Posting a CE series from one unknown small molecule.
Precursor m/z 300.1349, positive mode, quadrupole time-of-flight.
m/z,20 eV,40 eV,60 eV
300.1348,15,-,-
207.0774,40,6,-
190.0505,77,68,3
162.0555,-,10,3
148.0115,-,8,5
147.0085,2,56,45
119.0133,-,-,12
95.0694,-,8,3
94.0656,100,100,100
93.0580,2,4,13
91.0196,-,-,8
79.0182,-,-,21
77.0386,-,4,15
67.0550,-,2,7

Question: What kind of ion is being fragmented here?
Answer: [M+H]+
Question: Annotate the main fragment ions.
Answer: 207.0774 C10H11N2O3+, 190.0505 C10H8NO3+, 162.0555 C9H8NO2+, 147.0085 C8H3O3+, 119.0133 C7H3O2+, 94.0656 C6H8N+, 93.0580 C6H7N+, 77.0386 C6H5+
Question: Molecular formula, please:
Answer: C16H17N3O3
Question: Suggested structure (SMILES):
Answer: O=C(NCCc1ccc[nH]1)c1ccc2c(c1)C(=O)NCCO2
